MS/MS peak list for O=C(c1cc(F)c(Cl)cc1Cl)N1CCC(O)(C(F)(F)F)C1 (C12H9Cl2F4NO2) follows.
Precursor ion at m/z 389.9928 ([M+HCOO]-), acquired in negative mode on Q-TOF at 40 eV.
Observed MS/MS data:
238.008 (1000)
162.952 (271)
110.025 (264)
210.011 (218)
202.031 (128)
153.988 (124)
174.036 (104)
195.999 (100)
183.996 (83)
273.983 (70)
154.031 (67)
82.029 (43)
209.976 (42)
148.021 (32)
218.003 (26)
202.036 (22)
CCS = 171.6
